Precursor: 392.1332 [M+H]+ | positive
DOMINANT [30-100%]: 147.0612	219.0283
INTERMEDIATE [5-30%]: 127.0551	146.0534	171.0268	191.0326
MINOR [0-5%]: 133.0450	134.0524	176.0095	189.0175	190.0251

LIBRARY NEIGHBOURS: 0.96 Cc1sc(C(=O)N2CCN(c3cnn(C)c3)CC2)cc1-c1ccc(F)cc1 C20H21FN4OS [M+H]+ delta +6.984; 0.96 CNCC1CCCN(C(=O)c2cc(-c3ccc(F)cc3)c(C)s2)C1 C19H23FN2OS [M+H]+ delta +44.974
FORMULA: C20H22FNO4S
GROUPS: carboxylic acid, amide, benzene ring, thiophene, aryl fluoride
SMILES: Cc1sc(C(=O)N(CCC(=O)O)C2CCOCC2)cc1-c1ccc(F)cc1
INSTRUMENT: Bruker timsTOF Pro 2
COLLISION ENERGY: 60 eV
CCS: 194.3
